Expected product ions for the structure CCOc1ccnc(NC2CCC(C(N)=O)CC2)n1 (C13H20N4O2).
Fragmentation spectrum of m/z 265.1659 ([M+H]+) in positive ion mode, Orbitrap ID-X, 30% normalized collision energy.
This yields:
m/z intensity
81.069 15
83.085 29
108.080 7
109.039 14
112.050 25
126.091 100
127.050 12
140.081 58
178.097 11
194.081 12
237.134 15
248.139 12
265.166 37
